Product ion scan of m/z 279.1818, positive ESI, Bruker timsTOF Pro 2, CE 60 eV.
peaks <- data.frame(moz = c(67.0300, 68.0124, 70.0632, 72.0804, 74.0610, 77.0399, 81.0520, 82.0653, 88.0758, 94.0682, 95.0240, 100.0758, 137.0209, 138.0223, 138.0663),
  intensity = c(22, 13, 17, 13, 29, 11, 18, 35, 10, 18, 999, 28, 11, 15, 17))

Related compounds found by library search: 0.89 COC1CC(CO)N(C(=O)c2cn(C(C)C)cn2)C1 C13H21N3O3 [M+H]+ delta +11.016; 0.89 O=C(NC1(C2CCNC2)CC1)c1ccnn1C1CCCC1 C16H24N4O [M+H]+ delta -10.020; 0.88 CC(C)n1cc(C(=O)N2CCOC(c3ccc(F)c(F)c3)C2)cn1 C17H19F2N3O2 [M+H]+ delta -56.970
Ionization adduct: [M+H]+
Which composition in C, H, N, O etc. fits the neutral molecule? C14H22N4O2
Neutral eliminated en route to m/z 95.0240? C10H20N2O
Groups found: amide; tertiary amine; morpholine; pyrazole
SMILES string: CN(CC1CC1)CC1CN(C(=O)c2cn[nH]c2)CCO1
